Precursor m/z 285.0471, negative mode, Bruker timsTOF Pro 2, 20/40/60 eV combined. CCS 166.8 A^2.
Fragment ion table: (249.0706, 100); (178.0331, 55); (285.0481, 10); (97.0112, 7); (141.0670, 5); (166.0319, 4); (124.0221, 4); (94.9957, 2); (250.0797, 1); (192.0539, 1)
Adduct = [M-H]-
Formula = C12H15ClN2O2S
Fragments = 249.0706 C12H13N2O2S-; 178.0331 C9H8NOS-; 166.0319 C8H8NOS-; 141.0670 C6H9N2O2-; 97.0112 C5H5S-
Rdbe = 6
Groups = amide; lactam; thiophene; aryl chloride
Smiles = O=C1CCC(C(=O)NCCc2ccc(Cl)s2)CN1
